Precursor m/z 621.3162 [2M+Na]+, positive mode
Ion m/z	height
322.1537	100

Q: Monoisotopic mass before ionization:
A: 299.1634
Q: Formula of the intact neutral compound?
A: C17H21N3O2
Q: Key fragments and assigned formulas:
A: 322.1537 C17H21N3NaO2+
Q: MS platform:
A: Bruker timsTOF Pro 2
Q: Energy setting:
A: 20/40/60 eV combined
Q: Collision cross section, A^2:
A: 253.2
